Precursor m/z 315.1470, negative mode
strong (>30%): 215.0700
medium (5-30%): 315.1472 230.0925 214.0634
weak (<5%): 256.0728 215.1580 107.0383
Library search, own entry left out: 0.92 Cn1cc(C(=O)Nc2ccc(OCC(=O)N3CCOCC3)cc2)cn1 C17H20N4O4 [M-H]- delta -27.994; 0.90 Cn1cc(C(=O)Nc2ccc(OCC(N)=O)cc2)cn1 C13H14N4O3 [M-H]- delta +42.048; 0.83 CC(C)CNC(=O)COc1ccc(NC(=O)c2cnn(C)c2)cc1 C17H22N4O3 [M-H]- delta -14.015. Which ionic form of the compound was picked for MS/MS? [M-H]-. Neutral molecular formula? C16H20N4O3. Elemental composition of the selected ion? C16H19N4O3-. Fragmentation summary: 256.0728 C13H10N3O3-; 230.0925 C12H12N3O2-; 214.0634 C11H8N3O2-. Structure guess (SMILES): CC(C)NC(=O)COc1ccc(NC(=O)c2cnn(C)c2)cc1. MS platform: Bruker timsTOF Pro 2. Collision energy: 20 eV. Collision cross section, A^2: 187.7.
